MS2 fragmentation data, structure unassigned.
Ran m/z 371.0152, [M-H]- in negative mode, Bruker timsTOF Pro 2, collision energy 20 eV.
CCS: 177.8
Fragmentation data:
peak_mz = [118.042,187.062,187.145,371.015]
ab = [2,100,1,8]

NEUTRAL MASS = 372.0222
PRECURSOR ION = C16H12BrN4O2-
FRAGMENTS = 187.062 C9H7N4O-
FORMULA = C16H13BrN4O2
RDBE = 12
GROUPS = amide, benzene ring, pyridine, imidazole, aryl bromide
SMILES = O=C(c1ccc2nc[nH]c2n1)N1CCOc2ccc(Br)cc2C1
NAME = 7-bromo-4-{3H-imidazo[4,5-b]pyridine-5-carbonyl}-2,3,4,5-tetrahydro-1,4-benzoxazepine
